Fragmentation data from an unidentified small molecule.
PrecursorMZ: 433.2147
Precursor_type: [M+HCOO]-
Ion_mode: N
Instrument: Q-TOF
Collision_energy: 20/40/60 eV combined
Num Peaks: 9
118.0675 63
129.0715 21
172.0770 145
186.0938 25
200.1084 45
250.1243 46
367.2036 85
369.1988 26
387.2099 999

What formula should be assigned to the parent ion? C23H30FN2O5-. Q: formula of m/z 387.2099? C22H28FN2O3-. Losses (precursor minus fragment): CH2O2 (formic acid from the adduct) to 387.2099. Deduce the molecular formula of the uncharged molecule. C22H29FN2O3. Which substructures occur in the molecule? amide, alcohol, benzene ring, piperidine. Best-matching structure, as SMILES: CC(C)C(F)C(=O)NCC1(O)CCN(C(=O)c2ccc3c(c2)CCC=C3)CC1.
